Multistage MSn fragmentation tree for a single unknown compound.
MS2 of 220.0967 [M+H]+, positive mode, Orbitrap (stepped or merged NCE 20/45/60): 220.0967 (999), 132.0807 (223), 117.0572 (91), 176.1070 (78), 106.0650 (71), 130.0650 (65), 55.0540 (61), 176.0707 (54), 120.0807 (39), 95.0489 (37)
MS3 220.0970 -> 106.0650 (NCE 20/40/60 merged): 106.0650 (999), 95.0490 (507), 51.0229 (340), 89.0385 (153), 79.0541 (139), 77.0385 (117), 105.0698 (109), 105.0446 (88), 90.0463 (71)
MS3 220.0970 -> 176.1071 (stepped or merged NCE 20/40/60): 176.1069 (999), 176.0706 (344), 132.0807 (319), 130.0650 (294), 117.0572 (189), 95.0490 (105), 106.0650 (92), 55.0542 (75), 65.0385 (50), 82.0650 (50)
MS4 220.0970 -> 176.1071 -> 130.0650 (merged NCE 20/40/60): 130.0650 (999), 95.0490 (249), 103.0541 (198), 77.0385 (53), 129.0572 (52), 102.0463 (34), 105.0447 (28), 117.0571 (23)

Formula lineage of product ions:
C12H14NO3+ -(C5H6O3)-> C7H8N+
C12H14NO3+ -(CO2)-> C11H14NO+ -(C2H6O)-> C9H8N+
Neutral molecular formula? C12H13NO3. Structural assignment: O=C(O)c1ccc(N2CCCCC2=O)cc1.
